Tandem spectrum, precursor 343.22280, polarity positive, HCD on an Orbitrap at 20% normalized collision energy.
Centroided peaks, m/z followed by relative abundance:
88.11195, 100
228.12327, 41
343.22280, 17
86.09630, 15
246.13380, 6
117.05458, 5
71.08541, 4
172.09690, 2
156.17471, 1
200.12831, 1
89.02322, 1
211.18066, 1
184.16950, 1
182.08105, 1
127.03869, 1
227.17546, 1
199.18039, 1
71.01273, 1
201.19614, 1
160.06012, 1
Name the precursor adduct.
[M+H]+
Proposed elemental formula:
C17H30N2O5
Compound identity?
Aloxistatin
Molecular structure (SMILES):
CCOC(=O)C1OC1C(=O)NC(CC(C)C)C(=O)NCCC(C)C
